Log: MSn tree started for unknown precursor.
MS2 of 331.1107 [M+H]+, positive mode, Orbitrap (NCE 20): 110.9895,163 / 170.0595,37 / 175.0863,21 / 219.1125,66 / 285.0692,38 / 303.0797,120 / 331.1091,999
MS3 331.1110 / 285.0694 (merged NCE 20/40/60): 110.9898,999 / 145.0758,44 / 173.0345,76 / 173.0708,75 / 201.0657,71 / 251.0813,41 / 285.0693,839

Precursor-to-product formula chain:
C17H19N2O3S+, minus C2H6O gives C15H13N2O2S+
Q: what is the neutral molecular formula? C17H18N2O3S. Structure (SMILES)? CCOC(=O)Nc1ccc2c(c1)CCCN2C(=O)c1cccs1.
